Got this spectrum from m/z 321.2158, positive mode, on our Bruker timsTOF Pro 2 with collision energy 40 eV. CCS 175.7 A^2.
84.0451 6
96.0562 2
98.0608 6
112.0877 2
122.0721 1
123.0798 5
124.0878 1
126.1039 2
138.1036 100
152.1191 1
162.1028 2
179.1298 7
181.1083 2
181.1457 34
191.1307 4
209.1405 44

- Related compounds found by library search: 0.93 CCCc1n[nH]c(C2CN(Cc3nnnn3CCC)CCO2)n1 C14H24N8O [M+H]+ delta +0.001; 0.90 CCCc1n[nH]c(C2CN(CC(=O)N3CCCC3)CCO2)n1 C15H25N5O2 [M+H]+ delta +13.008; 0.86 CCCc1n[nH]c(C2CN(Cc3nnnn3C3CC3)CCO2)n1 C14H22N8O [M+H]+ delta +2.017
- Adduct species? [M+H]+
- Anyone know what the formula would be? C14H24N8O
- Assign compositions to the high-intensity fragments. 209.1405 C10H17N4O+; 191.1307 C10H15N4+; 181.1457 C9H17N4+; 179.1298 C9H15N4+; 138.1036 C7H12N3+; 98.0608 C5H8NO+; 84.0451 C4H6NO+
- Which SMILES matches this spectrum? n1nnc(CN2CCOC(c3nc(C(C)C)n[nH]3)C2)n1CCC
